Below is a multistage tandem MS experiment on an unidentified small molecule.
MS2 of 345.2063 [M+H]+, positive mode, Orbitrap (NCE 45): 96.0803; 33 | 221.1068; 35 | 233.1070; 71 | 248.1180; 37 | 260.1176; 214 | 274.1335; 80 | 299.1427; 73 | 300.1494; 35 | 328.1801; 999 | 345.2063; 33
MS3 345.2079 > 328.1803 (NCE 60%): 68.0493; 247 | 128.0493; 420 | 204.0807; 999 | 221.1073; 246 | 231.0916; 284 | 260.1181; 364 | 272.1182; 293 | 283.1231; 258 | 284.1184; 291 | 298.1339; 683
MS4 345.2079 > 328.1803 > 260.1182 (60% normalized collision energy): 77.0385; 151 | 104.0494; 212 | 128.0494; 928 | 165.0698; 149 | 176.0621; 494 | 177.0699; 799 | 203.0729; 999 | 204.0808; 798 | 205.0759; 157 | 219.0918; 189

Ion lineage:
C22H25N4+ -(H3N)-> C22H22N3+ -(C5H8)-> C17H14N3+
1. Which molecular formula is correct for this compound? C22H24N4
2. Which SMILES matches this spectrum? NCC1CCN(c2cnc(-c3ccccc3)c(-c3ccccc3)n2)CC1
3. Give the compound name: 1-(5,6-DIPHENYL-2-PYRAZINYL)-4-PIPERIDINEMETHANAMINE
